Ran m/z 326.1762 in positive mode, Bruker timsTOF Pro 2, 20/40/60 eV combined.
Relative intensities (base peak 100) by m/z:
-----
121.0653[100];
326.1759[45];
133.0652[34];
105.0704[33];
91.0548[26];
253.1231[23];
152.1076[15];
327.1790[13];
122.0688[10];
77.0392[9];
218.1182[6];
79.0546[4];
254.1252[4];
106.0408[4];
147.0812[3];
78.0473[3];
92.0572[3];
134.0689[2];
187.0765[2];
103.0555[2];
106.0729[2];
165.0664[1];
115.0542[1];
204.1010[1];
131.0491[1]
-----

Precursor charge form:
[M+H]+
Assigned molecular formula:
C20H23NO3
Structure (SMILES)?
c12ccccc1C(CC(=O)N(C)Cc1cccc(OC)c1)CCO2
